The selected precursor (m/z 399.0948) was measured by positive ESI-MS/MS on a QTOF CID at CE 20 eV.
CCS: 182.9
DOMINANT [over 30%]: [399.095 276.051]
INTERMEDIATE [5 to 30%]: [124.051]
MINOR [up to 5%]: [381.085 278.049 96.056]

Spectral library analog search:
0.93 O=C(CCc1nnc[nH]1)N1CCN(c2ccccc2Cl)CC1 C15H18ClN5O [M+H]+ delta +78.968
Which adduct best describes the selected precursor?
[M+H]+
Which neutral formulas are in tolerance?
C16H14ClF3N6O (+1.4 ppm), C18H20ClFN2O3S (+2.0 ppm), C12H16F2N4O9 (-2.5 ppm), C12H21F3O9S (+4.2 ppm), C14H24FN2O4PS2 (-6.0 ppm); 222 CHNOPSFCl formulas within 10 ppm
Based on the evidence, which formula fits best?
C16H14ClF3N6O
Note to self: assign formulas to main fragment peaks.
276.051 C11H10ClF3N3+, 124.051 C5H6N3O+, 96.056 C4H6N3+
Proposed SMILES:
Cc1cc(NC(=O)CCc2nnc[nH]2)n(-c2cc(C(F)(F)F)ccc2Cl)n1
